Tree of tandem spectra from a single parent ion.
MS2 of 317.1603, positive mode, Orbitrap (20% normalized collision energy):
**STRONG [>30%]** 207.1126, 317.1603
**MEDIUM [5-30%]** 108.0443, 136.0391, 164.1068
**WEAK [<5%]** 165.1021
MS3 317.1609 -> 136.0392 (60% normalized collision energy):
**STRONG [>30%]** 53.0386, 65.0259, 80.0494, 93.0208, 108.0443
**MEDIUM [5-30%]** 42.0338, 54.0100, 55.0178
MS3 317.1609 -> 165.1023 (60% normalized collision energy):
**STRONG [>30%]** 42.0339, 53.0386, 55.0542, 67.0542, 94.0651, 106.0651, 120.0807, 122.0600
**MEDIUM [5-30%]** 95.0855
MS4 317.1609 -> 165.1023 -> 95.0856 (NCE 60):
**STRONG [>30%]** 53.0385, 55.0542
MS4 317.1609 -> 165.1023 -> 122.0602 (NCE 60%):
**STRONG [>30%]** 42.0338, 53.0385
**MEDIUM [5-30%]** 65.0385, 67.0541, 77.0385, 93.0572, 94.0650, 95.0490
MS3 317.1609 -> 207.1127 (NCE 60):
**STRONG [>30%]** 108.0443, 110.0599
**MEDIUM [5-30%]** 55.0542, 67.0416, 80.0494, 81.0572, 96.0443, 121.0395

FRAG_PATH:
C16H21N4O3+ -(C9H15N3O)-> C7H6NO2+
C16H21N4O3+ -(C7H8N2O2)-> C9H13N2O+ -(C2H5N)-> C7H8NO+
C16H21N4O3+ -(C5H6N2O)-> C11H15N2O2+
Precursor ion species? [M+H]+. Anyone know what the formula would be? C16H20N4O3. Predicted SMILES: CC(C)C(NC(=O)c1cccc(=O)n1C)c1nc(C2CC2)no1.
